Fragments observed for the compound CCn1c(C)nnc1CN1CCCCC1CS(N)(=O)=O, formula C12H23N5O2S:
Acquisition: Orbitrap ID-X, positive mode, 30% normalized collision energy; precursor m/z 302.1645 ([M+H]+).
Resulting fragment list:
strong (>30%): 191.0848
medium (5-30%): 62.0182 112.0866
